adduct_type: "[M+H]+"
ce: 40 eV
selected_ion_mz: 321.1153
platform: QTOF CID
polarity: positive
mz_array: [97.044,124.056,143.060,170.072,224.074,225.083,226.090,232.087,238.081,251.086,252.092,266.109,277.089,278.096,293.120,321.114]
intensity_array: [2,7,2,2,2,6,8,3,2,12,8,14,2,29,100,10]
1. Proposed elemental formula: C18H13FN4O
2. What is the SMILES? Cn1c(-c2ccc(Oc3cnccn3)cc2)nc2c(F)cccc21
